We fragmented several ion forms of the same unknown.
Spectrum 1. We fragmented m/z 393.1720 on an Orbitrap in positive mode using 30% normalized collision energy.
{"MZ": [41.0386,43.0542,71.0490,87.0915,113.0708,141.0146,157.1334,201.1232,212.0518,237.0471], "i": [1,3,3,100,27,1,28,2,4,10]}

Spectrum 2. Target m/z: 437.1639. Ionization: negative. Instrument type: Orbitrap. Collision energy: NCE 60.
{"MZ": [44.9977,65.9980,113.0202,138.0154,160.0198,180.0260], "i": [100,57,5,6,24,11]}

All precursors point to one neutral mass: 392.1647 from 393.1720 as [M+H]+, 392.1657 from 437.1639 as [M+HCOO]-.
Give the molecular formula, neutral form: C19H22F2N4O3. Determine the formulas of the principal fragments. from the [M+H]+ precursor, 237.0471 C11H7F2N2O2+; 157.1334 C8H17N2O+; 113.0708 C5H9N2O+; 87.0915 C4H11N2+. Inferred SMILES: CC(C)C(=O)N1CCN(C(=O)NCc2cc(-c3ccc(F)cc3F)on2)CC1.
